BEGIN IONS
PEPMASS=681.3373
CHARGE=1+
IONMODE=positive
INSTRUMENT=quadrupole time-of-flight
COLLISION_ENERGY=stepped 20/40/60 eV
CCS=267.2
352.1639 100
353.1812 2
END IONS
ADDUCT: [2M+Na]+
NEUTRAL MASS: 329.1739
FORMULA: C18H23N3O3
RDBE: 9
